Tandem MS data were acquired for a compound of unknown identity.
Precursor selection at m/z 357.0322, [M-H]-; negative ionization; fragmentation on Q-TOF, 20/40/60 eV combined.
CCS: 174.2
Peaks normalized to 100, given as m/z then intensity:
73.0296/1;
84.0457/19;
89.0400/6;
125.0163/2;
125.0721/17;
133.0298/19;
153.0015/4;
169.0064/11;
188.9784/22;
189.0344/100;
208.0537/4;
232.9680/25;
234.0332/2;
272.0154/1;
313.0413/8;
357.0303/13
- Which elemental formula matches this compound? C14H15ClN2O5S
- Deduced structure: C(C)c1onc(C)c1NS(=O)(=O)c1cc(Cl)cc(C(=O)O)c1C
- Molecule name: 5-chloro-3-[(5-ethyl-3-methyl-1,2-oxazol-4-yl)sulfamoyl]-2-methylbenzoic acid
